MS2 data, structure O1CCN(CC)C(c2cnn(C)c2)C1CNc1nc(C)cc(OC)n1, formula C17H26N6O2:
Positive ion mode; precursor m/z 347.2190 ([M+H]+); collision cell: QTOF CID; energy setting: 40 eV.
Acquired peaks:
intense, over 30%: [152.0823 [C7H10N3O+]]
moderate, 5 to 30%: [95.0608 [C5H7N2+] 123.0558 [C6H7N2O+] 125.0713 [C6H9N2O+]]
faint, up to 5%: [72.0813 [C4H10N+] 96.0445 109.0764 [C6H9N2+] 196.1452 [C10H18N3O+]]
Collision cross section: 184.6
